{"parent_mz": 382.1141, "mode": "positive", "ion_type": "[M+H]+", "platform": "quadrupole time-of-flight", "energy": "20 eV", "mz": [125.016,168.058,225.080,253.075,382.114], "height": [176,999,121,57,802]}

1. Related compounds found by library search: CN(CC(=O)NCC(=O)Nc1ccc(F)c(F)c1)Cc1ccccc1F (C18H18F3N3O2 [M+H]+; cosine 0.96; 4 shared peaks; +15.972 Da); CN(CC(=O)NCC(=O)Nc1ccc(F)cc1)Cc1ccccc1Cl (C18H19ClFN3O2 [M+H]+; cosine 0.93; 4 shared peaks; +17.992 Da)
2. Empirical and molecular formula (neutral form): C18H18ClF2N3O2
3. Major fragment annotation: 253.075 C12H14ClN2O2+
4. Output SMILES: CN(CC(=O)NCC(=O)Nc1ccc(F)c(F)c1)Cc1ccccc1Cl
